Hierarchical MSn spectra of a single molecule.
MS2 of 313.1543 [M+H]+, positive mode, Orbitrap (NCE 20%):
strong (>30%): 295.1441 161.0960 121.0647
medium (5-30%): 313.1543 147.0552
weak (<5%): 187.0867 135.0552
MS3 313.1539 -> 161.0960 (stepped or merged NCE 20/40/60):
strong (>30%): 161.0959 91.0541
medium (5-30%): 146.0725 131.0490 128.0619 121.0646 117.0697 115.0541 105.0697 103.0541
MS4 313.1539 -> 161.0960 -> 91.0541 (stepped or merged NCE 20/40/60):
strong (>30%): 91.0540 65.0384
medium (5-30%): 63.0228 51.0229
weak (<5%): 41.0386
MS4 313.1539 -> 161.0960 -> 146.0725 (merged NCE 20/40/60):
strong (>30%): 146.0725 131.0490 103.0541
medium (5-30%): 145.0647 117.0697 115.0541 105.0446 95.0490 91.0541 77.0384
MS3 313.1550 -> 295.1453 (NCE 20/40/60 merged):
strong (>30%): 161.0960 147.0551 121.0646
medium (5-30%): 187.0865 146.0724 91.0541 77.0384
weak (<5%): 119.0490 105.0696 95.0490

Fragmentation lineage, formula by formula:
C18H21N2O3+ -(C7H8N2O2)-> C11H13O+ -(C4H6O)-> C7H7+
C18H21N2O3+ -(C7H8N2O2)-> C11H13O+ -(CH3)-> C10H10O+
C18H21N2O3+ -(H2O)-> C18H19N2O2+
Formula	C18H20N2O3
Smiles	COc1ccc(CC(C)(O)CNc2nc3ccccc3o2)cc1
